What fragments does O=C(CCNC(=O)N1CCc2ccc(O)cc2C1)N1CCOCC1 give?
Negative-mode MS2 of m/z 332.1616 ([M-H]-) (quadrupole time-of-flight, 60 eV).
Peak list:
strong (>30%): 119.0501 [C8H7O-] 148.0772 [C9H10NO-]
medium (5-30%): 146.0613 [C9H8NO-]
weak (<5%): 121.0665 [C8H9O-] 144.0459 [C9H6NO-]
Ion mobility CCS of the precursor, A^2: 183.6
